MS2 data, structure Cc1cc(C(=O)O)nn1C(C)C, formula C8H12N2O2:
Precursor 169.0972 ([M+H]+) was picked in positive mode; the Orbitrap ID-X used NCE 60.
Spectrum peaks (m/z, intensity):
strong (>30%): 109.0393 [C5H5N2O+] 127.0498 [C5H7N2O2+] 53.0383 54.0336
medium (5-30%): 41.0384 [C3H5+] 123.0912 [C7H11N2+] 43.0540 [C3H7+] 56.0492 53.0019 82.0647 42.0336
weak (<5%): 83.0599 [C4H7N2+] 109.0755 [C6H9N2+] 97.0756 [C5H9N2+] 69.0443 [C3H5N2+] 68.0491
